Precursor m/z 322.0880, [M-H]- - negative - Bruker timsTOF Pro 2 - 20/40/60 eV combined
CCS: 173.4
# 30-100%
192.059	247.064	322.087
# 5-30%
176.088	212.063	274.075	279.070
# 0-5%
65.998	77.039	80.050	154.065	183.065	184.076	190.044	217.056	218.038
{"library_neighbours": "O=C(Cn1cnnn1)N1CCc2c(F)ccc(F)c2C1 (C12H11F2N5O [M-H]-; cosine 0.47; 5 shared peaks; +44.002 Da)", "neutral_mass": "323.0949", "candidate_formulas": "C9H12F3N7O3 (-0.3 ppm), C14H15ClFN5O (+1.1 ppm), C14H20ClF2NOS (+9.5 ppm); 64 CHNOPSFCl formulas within 10 ppm", "formula": "C14H15ClFN5O", "fragments": "192.059 C11H11ClN-; 176.088 C11H11FN-; 80.050 C5H6N-", "smiles": "O=C(Cn1cnnn1)N1CCC(F)(c2ccccc2Cl)CC1"}
